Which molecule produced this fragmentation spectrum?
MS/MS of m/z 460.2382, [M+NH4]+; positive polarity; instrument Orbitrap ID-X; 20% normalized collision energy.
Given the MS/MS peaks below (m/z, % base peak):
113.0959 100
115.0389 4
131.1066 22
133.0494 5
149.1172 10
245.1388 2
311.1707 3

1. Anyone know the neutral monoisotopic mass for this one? 442.2050
2. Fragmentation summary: 311.1707 C13H27O8+, 149.1172 C7H17O3+, 133.0494 C5H9O4+, 131.1066 C7H15O2+, 115.0389 C5H7O3+, 113.0959 C7H13O+
3. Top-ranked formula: C18H34O12
4. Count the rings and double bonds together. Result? 2
5. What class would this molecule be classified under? Fatty Acyls / Fatty acyl glycosides
6. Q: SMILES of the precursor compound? OC1C(OCCC(O)(CO)C(C)C)OC(COC2OCC(O)(CO)C2O)C(O)C1O
